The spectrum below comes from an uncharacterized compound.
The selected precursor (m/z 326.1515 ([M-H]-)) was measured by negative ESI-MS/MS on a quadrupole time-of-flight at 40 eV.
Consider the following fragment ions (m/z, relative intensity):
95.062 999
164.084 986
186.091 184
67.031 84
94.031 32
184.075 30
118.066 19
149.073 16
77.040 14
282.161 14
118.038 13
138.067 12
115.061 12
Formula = C18H21N3O3
Rdbe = 10
Name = 2-[1-(1-ethyl-1H-pyrazole-3-carbonyl)piperidin-4-yl]benzoic acid
Smiles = CCn1ccc(C(=O)N2CCC(c3ccccc3C(=O)O)CC2)n1
